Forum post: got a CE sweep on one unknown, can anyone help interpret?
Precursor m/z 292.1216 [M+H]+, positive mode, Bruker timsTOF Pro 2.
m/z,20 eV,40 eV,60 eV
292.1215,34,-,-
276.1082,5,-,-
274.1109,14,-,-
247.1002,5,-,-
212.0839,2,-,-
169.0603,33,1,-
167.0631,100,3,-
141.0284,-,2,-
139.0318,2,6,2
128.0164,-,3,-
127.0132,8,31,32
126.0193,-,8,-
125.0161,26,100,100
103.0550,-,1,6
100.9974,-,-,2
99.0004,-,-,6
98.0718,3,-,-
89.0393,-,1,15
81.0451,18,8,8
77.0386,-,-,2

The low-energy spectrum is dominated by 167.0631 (C10H12Cl+), the high-energy spectrum by 125.0161 (C7H6Cl+).
Formula	C15H18ClN3O
Smiles	CC(C)(Cc1cccc(Cl)c1)C(=O)NCc1cc[nH]n1
